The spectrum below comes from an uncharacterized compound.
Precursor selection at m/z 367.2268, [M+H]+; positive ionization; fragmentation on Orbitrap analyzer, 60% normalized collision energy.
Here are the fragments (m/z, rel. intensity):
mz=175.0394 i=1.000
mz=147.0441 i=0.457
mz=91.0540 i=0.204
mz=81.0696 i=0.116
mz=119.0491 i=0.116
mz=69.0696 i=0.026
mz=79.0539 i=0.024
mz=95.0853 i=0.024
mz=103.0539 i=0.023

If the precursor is [M+H]+, then M = 367.2268 - 1.0073 = 366.2195 Da.
A 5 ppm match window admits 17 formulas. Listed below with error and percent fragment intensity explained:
C24H30O3 +0.1 ppm, 100%
C22H32F2S +0.7 ppm, 71%
C17H30N6OS -1.8 ppm, 100%
Candidate C24H30O3 preferred (+0.1 ppm, RDBE 10); candidates such as C17H30N6OS achieve the same coverage only with more heteroatom kinds.
Fragments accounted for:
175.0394 C10H7O3+, loss of C14H24
147.0441 C9H7O2+, loss of C15H24O
119.0491 C8H7O+, loss of C16H24O2
91.0540 C7H7+, loss of C17H24O3; benzyl/tropylium
81.0696 C6H9+, loss of C18H22O3
Fragments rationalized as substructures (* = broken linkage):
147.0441 *c1ccc2ccc(=O)oc2c1*
81.0696 *CCC=C(C)C
Spectrum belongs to O-geranylosthenol (C24H30O3); structure given as CC(C)=CCCC(C)=CCOc1ccc2ccc(=O)oc2c1CC=C(C)C.
Pathway/superclass/class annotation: Shikimates and Phenylpropanoids > Coumarins
Occurrence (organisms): Casimiroa greggii
